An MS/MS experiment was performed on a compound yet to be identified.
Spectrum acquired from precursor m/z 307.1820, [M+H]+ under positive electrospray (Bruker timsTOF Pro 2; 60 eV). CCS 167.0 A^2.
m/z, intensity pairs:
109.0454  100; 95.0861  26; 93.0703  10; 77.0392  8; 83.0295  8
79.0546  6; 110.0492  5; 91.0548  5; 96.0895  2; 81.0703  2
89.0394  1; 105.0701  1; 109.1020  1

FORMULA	C17H23FN2O2
SMILES	O=C(NCc1ccccc1F)NC1CCCC12CCOCC2
